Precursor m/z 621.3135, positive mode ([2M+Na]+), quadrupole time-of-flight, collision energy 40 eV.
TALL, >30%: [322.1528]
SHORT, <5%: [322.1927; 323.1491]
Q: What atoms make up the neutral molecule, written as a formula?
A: C17H21N3O2
Q: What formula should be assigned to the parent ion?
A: C34H42N6NaO4+
Q: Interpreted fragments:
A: 322.1528 C17H21N3NaO2+
